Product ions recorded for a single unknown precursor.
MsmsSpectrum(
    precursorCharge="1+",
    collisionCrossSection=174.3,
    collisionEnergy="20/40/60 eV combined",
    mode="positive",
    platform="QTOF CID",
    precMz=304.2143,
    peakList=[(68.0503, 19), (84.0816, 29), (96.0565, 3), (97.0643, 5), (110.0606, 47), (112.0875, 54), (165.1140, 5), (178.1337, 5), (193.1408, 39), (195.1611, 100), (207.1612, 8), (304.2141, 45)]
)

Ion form [M+H]+; neutral M computed as 304.2143 - 1.0073 = 303.2070.
Neutral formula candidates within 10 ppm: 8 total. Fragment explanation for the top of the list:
C13H26FN5O2 -0.1 ppm, 84%
C14H30N3O2P -1.8 ppm, 86%
C16H25N5O +3.7 ppm, 88%
C13H29N5OS -7.4 ppm, 82%
C15H29NO5 +8.1 ppm, 71%
Result: C16H25N5O (+3.7 ppm, RDBE 7). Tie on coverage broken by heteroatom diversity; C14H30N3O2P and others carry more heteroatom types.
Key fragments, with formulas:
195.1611 C10H19N4+, loss of C6H7NO
112.0875 C5H10N3+, loss of C11H16N2O
110.0606 C6H8NO+, loss of C10H18N4
84.0816 C5H10N+, loss of C11H16N4O; tetrahydropyridinium (piperidine type)
68.0503 C4H6N+, loss of C12H20N4O
What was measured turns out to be c1(C(C)C)nc(C2CCCCN2Cc2c(C)noc2C)n[nH]1, i.e. C16H25N5O.
Some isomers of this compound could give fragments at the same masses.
